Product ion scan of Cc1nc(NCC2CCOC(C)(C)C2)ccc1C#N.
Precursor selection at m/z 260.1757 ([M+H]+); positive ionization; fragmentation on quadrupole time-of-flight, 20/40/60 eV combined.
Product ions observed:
|m/z|intensità|assegnazione|
|:---|:---|:---|
|67.0543|36|C5H7+|
|81.0701|29|C6H9+|
|83.0855|17|C6H11+|
|109.1016|100|C8H13+|
|117.0451|24|C7H5N2+|
|134.0716|28|C7H8N3+|
|146.0719|56|C8H8N3+|
|260.1759|97|C15H22N3O+|
CCS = 165.6
